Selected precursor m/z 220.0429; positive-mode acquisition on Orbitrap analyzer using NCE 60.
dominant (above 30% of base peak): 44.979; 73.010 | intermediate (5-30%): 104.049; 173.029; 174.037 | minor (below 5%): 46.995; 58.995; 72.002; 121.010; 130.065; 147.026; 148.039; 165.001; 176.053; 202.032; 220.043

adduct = [M+H]+
formula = C11H9NO2S
fragments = 174.037 C10H8NS+, 173.029 C10H7NS+
rdbe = 8
smiles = C(=O)(O)c1cccc(-c2ncc(C)s2)c1
